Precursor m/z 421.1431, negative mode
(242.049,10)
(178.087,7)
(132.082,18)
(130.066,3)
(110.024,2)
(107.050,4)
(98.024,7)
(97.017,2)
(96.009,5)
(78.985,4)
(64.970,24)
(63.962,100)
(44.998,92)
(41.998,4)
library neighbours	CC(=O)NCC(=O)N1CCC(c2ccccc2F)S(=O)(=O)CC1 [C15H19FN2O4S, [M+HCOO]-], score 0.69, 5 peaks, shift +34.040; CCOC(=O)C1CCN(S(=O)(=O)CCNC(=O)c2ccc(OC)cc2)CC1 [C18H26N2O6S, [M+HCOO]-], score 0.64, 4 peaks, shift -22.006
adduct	[M+HCOO]-
candidate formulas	C19H24N2O4S (-2.1 ppm), C10H26FN6O4PS (-2.4 ppm), C11H23ClF2N6O4 (+3.1 ppm); 56 CHNOPSFCl formulas within 5 ppm
formula	C19H24N2O4S
smiles	O=C(NCC(=O)N1CCCc2ccccc21)C1CC12CCS(=O)(=O)CC2
instrument	Orbitrap ID-X
collision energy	NCE 60%
